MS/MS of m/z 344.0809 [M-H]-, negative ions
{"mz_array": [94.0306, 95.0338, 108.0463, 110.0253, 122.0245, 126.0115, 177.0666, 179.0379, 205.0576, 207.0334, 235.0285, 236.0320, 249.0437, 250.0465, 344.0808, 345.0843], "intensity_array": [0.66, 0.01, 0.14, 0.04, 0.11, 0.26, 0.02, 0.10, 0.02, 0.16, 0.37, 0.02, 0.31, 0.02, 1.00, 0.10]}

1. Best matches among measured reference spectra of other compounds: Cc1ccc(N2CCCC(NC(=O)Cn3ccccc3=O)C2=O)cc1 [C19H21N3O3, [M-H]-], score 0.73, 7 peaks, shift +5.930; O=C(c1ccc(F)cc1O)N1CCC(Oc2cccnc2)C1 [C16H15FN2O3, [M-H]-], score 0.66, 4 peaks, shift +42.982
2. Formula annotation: C17H16ClN3O3
3. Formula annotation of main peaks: 249.0437 C12H10ClN2O2-, 235.0285 C11H8ClN2O2-, 207.0334 C10H8ClN2O-, 126.0115 C6H5ClN-, 94.0306 C5H4NO-
4. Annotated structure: c1(N2CCC(NC(=O)Cn3ccccc3=O)C2=O)cccc(Cl)c1
5. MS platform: Bruker timsTOF Pro 2
6. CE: 20/40/60 eV combined
7. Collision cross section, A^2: 184.8
